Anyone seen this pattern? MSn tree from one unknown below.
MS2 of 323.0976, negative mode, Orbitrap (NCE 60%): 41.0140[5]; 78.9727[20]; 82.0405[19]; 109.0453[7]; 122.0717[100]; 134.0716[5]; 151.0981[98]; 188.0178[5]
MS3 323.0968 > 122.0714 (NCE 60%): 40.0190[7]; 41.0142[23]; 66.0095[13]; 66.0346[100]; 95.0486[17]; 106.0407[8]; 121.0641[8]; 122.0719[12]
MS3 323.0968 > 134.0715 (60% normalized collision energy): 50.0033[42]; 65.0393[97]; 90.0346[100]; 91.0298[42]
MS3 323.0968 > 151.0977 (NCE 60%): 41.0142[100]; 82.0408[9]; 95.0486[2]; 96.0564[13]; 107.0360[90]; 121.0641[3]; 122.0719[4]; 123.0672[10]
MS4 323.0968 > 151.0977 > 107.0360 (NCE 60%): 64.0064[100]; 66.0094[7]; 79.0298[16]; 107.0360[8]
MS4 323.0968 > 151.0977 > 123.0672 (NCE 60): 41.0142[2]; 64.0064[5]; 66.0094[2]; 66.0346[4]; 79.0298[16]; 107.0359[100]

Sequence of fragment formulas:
C14H16FN4O2S- -(C8H8FNO2S)-> C6H8N3-
C14H16FN4O2S- -(C7H8FNO2S)-> C7H8N3-
Q: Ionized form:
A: [M-H]-
Q: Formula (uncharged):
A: C14H17FN4O2S
Q: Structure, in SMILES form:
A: Cc1nc(C2CCCN2S(=O)(=O)Cc2cccc(F)c2)n[nH]1
Q: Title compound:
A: 3-{1-[(3-FLUOROPHENYL)METHANESULFONYL]PYRROLIDIN-2-YL}-5-METHYL-4H-1,2,4-TRIAZOLE
